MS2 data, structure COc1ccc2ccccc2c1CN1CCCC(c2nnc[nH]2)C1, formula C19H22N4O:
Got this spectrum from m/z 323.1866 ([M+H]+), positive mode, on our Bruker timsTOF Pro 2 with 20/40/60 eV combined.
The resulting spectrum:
large: m/z 141.0703 [C11H9+] / 171.0810 [C12H11O+]
medium: m/z 115.0547 [C9H7+] / 323.1872 [C19H23N4O+]
small: m/z 128.0625 [C10H8+] / 143.0859 [C11H11+]
Ion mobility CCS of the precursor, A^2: 175.8
